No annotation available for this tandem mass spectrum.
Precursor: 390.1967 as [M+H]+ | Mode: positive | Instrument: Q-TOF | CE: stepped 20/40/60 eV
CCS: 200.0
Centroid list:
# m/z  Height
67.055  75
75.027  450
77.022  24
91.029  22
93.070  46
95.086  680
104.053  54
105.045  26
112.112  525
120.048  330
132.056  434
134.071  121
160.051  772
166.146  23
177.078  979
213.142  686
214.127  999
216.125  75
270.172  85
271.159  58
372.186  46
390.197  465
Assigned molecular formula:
C19H27N5O2S
Which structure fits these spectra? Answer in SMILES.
CSC(C)C(=O)NC1(CNC(=O)c2cnc3c(c2)ncn3C)CCCCC1
